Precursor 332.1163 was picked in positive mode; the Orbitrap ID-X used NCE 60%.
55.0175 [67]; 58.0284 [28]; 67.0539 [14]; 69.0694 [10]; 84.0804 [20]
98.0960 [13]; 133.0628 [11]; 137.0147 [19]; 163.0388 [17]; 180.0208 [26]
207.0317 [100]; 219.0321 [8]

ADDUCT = [M+H]+
NEUTRAL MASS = 331.1088
FORMULA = C17H18ClN3O2
FRAGMENTS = 207.0317 C10H8ClN2O+, 84.0804 C5H10N+, 67.0539 C5H7+, 58.0284 C2H4NO+, 55.0175 C3H3O+
SMILES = O=C(Cn1cnc(-c2ccc(Cl)cc2)cc1=O)NC1CCCC1
